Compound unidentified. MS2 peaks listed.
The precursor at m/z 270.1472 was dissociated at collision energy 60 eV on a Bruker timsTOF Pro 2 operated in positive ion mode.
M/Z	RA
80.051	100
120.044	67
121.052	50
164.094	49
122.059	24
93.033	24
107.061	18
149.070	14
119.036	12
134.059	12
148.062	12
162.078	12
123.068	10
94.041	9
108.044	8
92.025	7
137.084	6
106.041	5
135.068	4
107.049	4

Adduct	[M+H]+
Precursor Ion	C13H16N7+
Formula	C13H15N7
Groups	aniline nitrogen; imidazole; pyrimidine
Smiles	Cc1ncc(Cn2cnc3c(N(C)C)ncnc32)cn1
Name	N,N-dimethyl-9-[(2-methylpyrimidin-5-yl)methyl]-9H-purin-6-amine
